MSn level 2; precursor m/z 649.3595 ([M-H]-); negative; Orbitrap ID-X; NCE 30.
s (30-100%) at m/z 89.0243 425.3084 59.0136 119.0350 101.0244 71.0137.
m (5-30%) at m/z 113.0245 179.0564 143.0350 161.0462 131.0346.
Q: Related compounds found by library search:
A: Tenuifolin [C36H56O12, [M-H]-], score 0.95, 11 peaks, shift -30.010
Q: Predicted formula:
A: C35H54O11
Q: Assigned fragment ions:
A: 179.0564 C6H11O6-; 143.0350 C6H7O4-; 119.0350 C4H7O4-; 113.0245 C5H5O3-; 101.0244 C4H5O3-; 89.0243 C3H5O3-; 71.0137 C3H3O2-; 59.0136 C2H3O2-
Q: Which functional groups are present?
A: carboxylic acid; alcohol; glycoside
Q: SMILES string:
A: C12(C)CC(O)C(OC3OC(CO)C(O)C(O)C3O)C(C)(C(=O)O)C1CCC1(C)C3=C(CCC12)C1CC(C)(C)CCC1(C(=O)O)CC3
Q: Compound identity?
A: Fallaxsaponin A
